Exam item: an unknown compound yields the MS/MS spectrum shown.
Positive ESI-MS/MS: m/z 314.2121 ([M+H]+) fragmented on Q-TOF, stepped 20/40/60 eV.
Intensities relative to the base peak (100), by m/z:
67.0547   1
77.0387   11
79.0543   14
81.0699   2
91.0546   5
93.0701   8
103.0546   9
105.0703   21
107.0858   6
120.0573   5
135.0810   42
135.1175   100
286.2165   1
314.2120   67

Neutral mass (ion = [M+H]+): 314.2121 - 1.0073 = 313.2048 Da.
Even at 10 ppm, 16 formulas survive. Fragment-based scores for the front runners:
C17H28FNO3 -1.6 ppm, 95%
C20H27NO2 +2.1 ppm, 100%
C15H28ClN5 +4.8 ppm, 93%
C13H24FN7O +7.0 ppm, 100%
C17H31NO2S -8.7 ppm, 95%
Rather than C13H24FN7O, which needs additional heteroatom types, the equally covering C20H27NO2 is selected (+2.1 ppm, RDBE 8).
Which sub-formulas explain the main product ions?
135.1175 C10H15+, loss of C10H13NO2
135.0810 C9H11O+, loss of C11H17NO
120.0573 C8H8O+, loss of C12H20NO
107.0858 C8H11+, loss of C12H17NO2
105.0703 C8H9+, loss of C12H19NO2
103.0546 C8H7+, loss of C12H21NO2
93.0701 C7H9+, loss of C13H19NO2
79.0543 C6H7+, loss of C14H21NO2
77.0387 C6H5+, loss of C14H23NO2; phenyl
The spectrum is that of N-[2-(4-methoxyphenyl)ethyl]adamantane-1-carboxamide, C20H27NO2, SMILES COc1ccc(CCNC(=O)C23CC4CC(CC(C4)C2)C3)cc1.
